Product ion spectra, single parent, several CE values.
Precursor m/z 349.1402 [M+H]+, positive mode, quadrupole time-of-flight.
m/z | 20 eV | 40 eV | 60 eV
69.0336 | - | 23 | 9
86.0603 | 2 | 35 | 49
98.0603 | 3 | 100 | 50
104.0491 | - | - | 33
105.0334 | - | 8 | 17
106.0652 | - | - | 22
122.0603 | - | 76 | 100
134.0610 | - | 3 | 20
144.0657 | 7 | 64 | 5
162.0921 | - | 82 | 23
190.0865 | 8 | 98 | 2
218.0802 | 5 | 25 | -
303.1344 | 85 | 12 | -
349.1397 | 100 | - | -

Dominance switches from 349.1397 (C17H21N2O6+) to 122.0603 (C7H8NO+) across the collision energy range.
Interpreted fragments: 303.1344 C16H19N2O4+, 218.0802 C12H12NO3+, 190.0865 C11H12NO2+, 162.0921 C10H12NO+, 144.0657 C6H10NO3+, 134.0610 C8H8NO+, 122.0603 C7H8NO+, 106.0652 C7H8N+. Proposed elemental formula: C17H20N2O6. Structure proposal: O=C(O)C1CN(C(=O)COc2cccc(N3CCCC3=O)c2)CCO1.
